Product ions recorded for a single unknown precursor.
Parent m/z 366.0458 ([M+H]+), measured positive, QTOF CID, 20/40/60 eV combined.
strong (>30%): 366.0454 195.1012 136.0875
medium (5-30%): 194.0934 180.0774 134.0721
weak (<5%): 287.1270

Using [M+H]+, the arithmetic 366.0458 - 1.0073 gives 365.0385 Da for M.
Allowing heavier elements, C15H16BrN3O3 fits at +2.8 ppm (RDBE 9).
Product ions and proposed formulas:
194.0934 C9H12N3O2+, loss of C6H5BrO
180.0774 C8H10N3O2+, loss of C7H7BrO
136.0875 C7H10N3+, loss of C8H7BrO3
134.0721 C7H8N3+, loss of C8H9BrO3
ID: COC(=O)C1CCn2c(COc3ccc(Br)cc3)nnc2C1  FORMULA: C15H16BrN3O3
